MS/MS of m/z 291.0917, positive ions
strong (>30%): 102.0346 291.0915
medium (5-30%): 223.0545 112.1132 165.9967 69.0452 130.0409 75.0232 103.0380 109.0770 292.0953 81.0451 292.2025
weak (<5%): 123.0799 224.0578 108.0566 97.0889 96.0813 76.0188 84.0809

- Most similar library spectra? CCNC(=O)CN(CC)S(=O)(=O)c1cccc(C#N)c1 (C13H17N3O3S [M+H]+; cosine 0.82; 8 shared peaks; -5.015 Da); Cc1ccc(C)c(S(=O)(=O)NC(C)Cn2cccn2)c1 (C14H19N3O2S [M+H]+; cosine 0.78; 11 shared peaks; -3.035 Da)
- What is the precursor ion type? [M+H]+
- State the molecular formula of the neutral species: C13H14N4O2S
- Determine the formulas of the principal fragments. 223.0545 C10H11N2O2S+; 165.9967 C7H4NO2S+; 102.0346 C7H4N+; 75.0232 C6H3+; 69.0452 C3H5N2+
- Molecular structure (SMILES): CC(Cn1cccn1)NS(=O)(=O)c1cccc(C#N)c1
- Instrument: Bruker timsTOF Pro 2
- Collision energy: stepped 20/40/60 eV
- Collision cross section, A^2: 166.3
